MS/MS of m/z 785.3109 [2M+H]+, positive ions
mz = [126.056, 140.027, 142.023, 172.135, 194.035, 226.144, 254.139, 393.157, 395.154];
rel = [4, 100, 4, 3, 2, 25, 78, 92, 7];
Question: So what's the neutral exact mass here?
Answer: 392.1503
Question: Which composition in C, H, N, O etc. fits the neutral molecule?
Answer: C20H25ClN2O4
Question: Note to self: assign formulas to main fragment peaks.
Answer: 393.157 C20H26ClN2O4+; 254.139 C13H20NO4+; 226.144 C12H20NO3+; 172.135 C9H18NO2+; 140.027 C7H7ClN+; 126.056 C6H8NO2+
Question: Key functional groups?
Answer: amide; lactam; benzene ring; aryl chloride
Question: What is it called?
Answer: 1-(2-chlorophenyl)-4-{3,8-dioxa-11-azaspiro[5.6]dodecane-11-carbonyl}pyrrolidin-2-one
Question: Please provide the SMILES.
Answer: O=C(C1CC(=O)N(c2ccccc2Cl)C1)N1CCOCC2(CCOCC2)C1
Question: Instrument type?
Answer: Bruker timsTOF Pro 2
Question: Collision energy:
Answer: 60 eV
Question: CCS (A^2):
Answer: 270.7
